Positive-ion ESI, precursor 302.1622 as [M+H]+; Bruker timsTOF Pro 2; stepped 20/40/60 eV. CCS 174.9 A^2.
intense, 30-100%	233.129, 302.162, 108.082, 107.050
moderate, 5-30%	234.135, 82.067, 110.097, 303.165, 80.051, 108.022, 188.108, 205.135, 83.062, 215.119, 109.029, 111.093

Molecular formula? C15H19N5O2. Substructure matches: amide; secondary amine; pyrrolidine; furan. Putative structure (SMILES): O=C(NC1CCNC12CCC2)c1ccc(Cn2ccnn2)o1.
